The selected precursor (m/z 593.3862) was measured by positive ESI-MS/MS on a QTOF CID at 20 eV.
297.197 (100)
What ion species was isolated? [2M+H]+
Q: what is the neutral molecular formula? C19H24N2O
Determine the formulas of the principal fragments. 297.197 C19H25N2O+
